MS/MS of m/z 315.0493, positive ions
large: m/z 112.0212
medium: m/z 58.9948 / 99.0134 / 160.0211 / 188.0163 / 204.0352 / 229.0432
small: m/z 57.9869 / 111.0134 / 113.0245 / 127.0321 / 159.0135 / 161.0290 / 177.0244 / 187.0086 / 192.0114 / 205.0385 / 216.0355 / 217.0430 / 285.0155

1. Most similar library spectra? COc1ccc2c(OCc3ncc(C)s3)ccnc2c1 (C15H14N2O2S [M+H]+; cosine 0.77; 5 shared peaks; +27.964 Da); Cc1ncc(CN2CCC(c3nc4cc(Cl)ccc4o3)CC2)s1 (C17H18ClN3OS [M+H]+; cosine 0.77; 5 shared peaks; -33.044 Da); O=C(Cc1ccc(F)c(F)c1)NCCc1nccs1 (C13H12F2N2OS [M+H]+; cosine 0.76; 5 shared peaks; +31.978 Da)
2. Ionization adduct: [M]+
3. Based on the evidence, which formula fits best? C15H13N3OS2
4. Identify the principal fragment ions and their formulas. 229.0432 C12H9N2OS+, 204.0352 C10H8N2OS+, 188.0163 C10H6NOS+, 160.0211 C9H6NS+, 159.0135 C9H5NS+, 112.0212 C5H6NS+, 111.0134 C5H5NS+, 99.0134 C4H5NS+
5. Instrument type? Orbitrap ID-X
6. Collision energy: NCE 60%
